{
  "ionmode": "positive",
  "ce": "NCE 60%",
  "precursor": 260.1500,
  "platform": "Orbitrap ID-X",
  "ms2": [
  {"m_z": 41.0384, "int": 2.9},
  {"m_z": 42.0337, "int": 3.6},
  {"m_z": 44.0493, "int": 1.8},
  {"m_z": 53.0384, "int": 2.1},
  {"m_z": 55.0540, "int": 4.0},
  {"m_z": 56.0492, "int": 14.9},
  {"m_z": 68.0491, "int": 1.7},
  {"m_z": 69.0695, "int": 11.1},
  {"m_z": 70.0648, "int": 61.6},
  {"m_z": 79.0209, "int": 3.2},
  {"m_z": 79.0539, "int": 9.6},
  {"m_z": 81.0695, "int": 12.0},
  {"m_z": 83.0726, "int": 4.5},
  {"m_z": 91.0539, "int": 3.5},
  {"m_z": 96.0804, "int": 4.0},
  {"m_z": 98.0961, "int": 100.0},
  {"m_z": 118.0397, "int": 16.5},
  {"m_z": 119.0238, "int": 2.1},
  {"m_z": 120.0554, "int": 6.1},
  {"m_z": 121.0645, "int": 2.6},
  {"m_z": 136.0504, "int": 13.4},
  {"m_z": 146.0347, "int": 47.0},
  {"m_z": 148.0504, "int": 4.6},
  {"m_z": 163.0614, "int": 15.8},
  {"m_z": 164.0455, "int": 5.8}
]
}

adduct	[M+H]+
neutral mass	259.1433
precursor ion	C13H18N5O+
fragments	163.0614 C7H7N4O+; 146.0347 C7H4N3O+; 118.0397 C6H4N3+; 98.0961 C6H12N+; 70.0648 C4H8N+
formula	C13H17N5O
rdbe	8
name	rac-N-[(2R,3R)-2-methylpiperidin-3-yl]imidazo[1,2-a]pyrimidine-6-carboxamide
smiles	CC1NCCCC1NC(=O)c1cnc2nccn2c1
